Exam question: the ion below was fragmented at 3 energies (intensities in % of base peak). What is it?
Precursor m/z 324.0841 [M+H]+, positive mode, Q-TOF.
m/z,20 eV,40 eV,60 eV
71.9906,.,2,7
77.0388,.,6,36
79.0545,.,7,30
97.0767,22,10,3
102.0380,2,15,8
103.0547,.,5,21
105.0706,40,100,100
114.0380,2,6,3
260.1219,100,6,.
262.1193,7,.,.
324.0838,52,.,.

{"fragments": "105.0706 C8H9+, 103.0547 C8H7+, 79.0545 C6H7+, 77.0388 C6H5+", "formula": "C14H17N3O2S2", "smiles": "Cc1cccc(CS(=O)(=O)c2nnc(N3CCCC3)s2)c1"}
